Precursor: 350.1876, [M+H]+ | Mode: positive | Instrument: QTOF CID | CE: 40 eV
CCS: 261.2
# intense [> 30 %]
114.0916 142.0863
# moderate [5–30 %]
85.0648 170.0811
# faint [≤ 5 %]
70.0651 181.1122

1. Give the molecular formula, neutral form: C18H24FN3O3
2. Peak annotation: 170.0811 C8H12NO3+; 142.0863 C7H12NO2+; 114.0916 C6H12NO+
3. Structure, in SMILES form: O=C(CN1CCCCC(O)C1=O)N1CCN(c2ccc(F)cc2)CC1
